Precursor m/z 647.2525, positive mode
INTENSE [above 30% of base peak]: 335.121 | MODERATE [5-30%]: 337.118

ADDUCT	[2M+Na]+
FORMULA	C15H21FN2O2S
INSTRUMENT	Bruker timsTOF Pro 2
COLLISION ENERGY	20 eV
CCS	244.6
